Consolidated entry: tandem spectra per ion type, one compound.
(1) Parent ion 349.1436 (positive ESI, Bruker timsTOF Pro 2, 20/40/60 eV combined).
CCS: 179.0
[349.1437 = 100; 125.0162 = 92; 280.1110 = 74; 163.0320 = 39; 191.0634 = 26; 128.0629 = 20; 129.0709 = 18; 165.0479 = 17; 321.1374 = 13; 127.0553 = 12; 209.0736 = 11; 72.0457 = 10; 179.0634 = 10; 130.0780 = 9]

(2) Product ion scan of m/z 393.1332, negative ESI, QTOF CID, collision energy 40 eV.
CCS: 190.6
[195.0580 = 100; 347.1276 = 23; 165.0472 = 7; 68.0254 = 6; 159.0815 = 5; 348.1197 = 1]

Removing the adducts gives 348.1363 from 349.1436 as [M+H]+, 348.1350 from 393.1332 as [M+HCOO]-.
{"formula": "C17H21ClN4O2", "fragments": "from the [M+H]+ precursor, 280.1110 C15H19ClNO2+; 191.0634 C12H12Cl+; 163.0320 C10H8Cl+; 128.0629 C10H8+; 125.0162 C7H6Cl+", "smiles": "O=C(CCn1ccnn1)NCC1(c2cccc(Cl)c2)CCOCC1"}
